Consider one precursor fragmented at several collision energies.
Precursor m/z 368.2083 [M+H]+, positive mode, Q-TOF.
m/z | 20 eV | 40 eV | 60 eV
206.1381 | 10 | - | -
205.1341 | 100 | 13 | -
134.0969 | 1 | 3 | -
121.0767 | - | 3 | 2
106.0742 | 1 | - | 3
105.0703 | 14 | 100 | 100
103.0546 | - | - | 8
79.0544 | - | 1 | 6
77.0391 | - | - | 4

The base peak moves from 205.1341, C12H17N2O+, at the lowest energy to 105.0703, C8H9+, at the highest.
1. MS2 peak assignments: 205.1341 C12H17N2O+, 105.0703 C8H9+
2. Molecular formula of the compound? C20H25N5O2
3. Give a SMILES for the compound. C1CC(NC(=O)NC2CCc3[nH]ncc3C2)C(=O)N1Cc1ccc(C)cc1
